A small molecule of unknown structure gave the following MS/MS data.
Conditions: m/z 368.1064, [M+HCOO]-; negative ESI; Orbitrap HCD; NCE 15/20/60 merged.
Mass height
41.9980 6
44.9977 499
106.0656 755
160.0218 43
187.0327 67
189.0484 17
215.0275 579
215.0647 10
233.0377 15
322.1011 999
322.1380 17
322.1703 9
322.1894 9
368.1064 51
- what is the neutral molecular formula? C18H17N3OS
- What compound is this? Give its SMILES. Cc1cccc(NC(=O)NCc2cncc(-c3ccsc3)c2)c1
